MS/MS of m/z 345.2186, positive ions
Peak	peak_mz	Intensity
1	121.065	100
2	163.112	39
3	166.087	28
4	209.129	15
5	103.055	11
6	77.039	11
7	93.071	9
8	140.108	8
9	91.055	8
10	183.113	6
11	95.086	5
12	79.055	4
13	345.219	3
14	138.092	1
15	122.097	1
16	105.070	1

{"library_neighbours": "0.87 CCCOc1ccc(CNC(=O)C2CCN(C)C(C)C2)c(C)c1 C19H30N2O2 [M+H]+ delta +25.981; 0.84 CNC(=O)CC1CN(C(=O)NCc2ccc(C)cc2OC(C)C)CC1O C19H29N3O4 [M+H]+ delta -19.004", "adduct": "[M+H]+", "neutral_mass": "344.2100", "formula": "C20H28N2O3", "fragments": "166.087 C9H12NO2+, 163.112 C11H15O+, 121.065 C8H9O+", "smiles": "CC(C)Oc1ccc(C(C)NC(=O)N2CC3C4CCC(O4)C3C2)cc1", "instrument": "Bruker timsTOF Pro 2", "collision_energy": "stepped 20/40/60 eV", "ccs": "192.4"}
